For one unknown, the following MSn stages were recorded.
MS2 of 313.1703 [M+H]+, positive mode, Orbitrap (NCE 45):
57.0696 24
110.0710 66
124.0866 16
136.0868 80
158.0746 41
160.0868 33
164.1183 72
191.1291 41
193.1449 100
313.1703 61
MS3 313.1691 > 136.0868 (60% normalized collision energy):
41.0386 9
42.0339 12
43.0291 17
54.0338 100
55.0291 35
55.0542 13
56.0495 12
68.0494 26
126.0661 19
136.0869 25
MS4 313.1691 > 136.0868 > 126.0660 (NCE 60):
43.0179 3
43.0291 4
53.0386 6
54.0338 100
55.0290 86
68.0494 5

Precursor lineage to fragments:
C14H25N4O2S+ -(C7H15NO2S)-> C7H10N3+
Q: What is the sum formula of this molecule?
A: C14H24N4O2S
Q: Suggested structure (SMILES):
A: C1CCc2nnc(C3CCCN(S(=O)(=O)CC(C)C)C3)n21
